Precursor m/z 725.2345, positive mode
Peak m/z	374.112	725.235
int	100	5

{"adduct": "[2M+Na]+", "formula": "C19H17N3O4", "precursor_ion": "C38H34N6NaO8+", "fragments": "374.112 C19H17N3NaO4+", "instrument": "Bruker timsTOF Pro 2", "collision_energy": "20 eV", "ccs": "269.9"}
